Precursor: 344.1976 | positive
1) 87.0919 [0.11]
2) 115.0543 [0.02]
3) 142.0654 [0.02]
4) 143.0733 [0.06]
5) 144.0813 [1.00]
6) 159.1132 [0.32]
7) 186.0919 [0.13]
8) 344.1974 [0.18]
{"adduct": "[M+H]+", "formula": "C19H25N3O3", "fragments": "186.0919 C12H12NO+; 159.1132 C7H15N2O2+; 144.0813 C10H10N+", "rdbe": "9", "groups": "amide; alcohol; benzene ring; indole; piperazine", "smiles": "Cc1ccc2[nH]cc(CCC(=O)N3CCN(C(=O)C(C)O)CC3)c2c1", "name": "2-hydroxy-1-{4-[3-(5-methyl-1H-indol-3-yl)propanoyl]piperazin-1-yl}propan-1-one", "instrument": "Bruker timsTOF Pro 2", "collision_energy": "20/40/60 eV combined", "ccs": "174.9"}
